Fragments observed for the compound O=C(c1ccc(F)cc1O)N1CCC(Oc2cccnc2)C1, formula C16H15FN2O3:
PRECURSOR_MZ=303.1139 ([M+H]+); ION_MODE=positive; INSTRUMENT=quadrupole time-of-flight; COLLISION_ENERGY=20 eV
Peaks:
70.066/0.04 C4H8N+,96.045/0.30,139.019/0.10 C7H4FO2+,165.103/1.00,208.077/0.11 C11H11FNO2+,303.115/0.50 C16H16FN2O3+
